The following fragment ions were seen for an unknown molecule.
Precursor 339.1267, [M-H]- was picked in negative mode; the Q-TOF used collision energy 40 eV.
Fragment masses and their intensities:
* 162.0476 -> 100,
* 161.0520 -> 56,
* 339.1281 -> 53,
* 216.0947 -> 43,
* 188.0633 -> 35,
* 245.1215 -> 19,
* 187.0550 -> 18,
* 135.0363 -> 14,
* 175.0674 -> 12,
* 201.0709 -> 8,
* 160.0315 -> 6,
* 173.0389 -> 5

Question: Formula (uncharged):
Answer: C18H17FN4O2
Question: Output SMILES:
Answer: O=C(c1ccco1)N1CCC(Nc2ncnc3ccc(F)cc23)CC1
